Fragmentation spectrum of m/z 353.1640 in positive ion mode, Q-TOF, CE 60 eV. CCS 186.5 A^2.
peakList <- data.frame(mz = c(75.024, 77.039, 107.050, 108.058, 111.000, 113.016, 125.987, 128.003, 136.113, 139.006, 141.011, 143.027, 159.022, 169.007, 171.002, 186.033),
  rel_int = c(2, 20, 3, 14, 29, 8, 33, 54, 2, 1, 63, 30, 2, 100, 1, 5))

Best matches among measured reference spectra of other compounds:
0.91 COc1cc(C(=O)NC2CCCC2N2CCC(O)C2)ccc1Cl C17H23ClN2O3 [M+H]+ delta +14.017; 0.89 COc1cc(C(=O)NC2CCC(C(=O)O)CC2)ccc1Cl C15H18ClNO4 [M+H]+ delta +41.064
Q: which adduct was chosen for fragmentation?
[M+H]+
What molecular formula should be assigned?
C18H25ClN2O3
Peak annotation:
169.007 C8H6ClO2+; 141.011 C7H6ClO+; 128.003 C6H5ClO+
Predicted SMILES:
c1(C(=O)NC2CCCC2N2CCC(OC)C2)ccc(Cl)c(OC)c1
